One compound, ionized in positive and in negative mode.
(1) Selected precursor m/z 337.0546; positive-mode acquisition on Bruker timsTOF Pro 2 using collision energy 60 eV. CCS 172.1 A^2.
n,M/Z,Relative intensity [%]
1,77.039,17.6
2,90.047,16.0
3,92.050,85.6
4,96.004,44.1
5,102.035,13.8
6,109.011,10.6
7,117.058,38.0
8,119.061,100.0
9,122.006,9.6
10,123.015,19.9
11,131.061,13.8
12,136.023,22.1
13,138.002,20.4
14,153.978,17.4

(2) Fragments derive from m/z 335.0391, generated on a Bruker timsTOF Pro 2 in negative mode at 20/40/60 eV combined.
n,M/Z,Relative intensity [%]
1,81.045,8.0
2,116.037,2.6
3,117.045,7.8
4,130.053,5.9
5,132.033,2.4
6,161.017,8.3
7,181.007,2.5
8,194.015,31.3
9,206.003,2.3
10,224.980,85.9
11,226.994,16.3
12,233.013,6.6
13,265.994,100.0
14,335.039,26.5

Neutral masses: 336.0473 from 337.0546 as [M+H]+; 336.0464 from 335.0391 as [M-H]-.
Q: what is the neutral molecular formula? C12H12N6O2S2. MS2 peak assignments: from the [M-H]- precursor, 265.994 C9H6N4O2S2-; 226.994 C8H7N2O2S2-; 224.980 C8H5N2O2S2-; 130.053 C8H6N2-; 117.045 C7H5N2-. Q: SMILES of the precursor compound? C=CCn1nnnc1SCC1=Nc2ccccc2S(=O)(=O)N1.
